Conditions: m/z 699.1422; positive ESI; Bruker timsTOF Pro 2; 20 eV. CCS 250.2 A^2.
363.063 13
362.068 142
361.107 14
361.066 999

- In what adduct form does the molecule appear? [2M+Na]+
- If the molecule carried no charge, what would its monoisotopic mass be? 338.0759
- Give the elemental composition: C15H18N2O3S2
